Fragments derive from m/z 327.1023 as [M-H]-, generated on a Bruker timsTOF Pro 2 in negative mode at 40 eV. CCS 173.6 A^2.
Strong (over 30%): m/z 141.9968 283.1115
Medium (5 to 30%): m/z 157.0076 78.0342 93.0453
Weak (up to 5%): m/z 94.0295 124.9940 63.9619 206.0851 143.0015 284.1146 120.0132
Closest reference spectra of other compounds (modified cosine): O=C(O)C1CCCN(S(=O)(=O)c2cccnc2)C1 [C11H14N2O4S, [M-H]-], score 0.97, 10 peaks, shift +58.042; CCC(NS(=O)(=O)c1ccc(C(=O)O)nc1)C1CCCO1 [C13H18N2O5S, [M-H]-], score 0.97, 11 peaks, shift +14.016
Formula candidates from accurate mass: C14H20N2O5S (+0.9 ppm), C9H21ClN6O3S (+3.5 ppm), C12H17ClF4N4 (+5.5 ppm); 68 CHNOPSFCl formulas within 10 ppm
Molecular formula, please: C14H20N2O5S
Q: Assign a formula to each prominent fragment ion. 283.1115 C13H19N2O3S-; 157.0076 C5H5N2O2S-; 141.9968 C5H4NO2S-; 78.0342 C5H4N-
Predicted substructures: carboxylic acid, sulfonamide, pyridine
Structure, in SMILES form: CCC(NS(=O)(=O)c1ccc(C(=O)O)nc1)C1CCCCO1
